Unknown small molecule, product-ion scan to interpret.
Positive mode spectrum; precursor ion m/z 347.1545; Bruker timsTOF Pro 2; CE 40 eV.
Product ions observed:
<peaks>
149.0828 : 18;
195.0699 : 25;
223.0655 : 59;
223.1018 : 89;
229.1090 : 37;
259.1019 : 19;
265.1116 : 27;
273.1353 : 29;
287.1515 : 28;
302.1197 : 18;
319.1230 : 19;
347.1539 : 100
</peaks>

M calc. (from [M+H]+): 347.1545 - 1.0073 = 346.1472 Da
Of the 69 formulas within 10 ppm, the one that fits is C17H22N4O2S (+2.5 ppm, RDBE 9).
Explaining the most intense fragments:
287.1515 C15H19N4O2+, loss of C2H4S
273.1353 C14H17N4O2+, loss of C3H6S
265.1116 C12H17N4OS+, loss of C5H6O
229.1090 C12H13N4O+, loss of C5H10OS
223.1018 C10H15N4S+, loss of C7H8O2
223.0655 C9H11N4OS+, loss of C8H12O
195.0699 C8H11N4S+, loss of C9H12O2
Structure: Cc1ccc(C2CN(c3cc(N4CCSCC4)ncn3)CCO2)o1 (C17H22N4O2S).
